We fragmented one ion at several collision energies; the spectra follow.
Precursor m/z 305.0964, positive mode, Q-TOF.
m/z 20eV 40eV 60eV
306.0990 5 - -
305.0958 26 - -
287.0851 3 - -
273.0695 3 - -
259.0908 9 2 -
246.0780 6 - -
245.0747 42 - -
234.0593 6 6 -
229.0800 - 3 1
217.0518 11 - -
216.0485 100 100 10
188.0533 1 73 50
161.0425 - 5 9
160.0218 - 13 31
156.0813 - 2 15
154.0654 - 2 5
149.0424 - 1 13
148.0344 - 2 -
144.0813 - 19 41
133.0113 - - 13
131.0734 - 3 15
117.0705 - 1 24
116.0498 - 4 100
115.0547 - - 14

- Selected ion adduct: [M+H]+
- Fragment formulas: 245.0747 C13H13N2OS+; 216.0485 C12H10NOS+; 188.0533 C11H10NS+; 160.0218 C9H6NS+
- Proposed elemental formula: C15H16N2O3S
- Assigned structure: c1cc(CC)ccc1-c1nc(C(=O)NCC(=O)OC)cs1
- What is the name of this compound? methyl 2-{[2-(4-ethylphenyl)-1,3-thiazol-4-yl]formamido}acetate
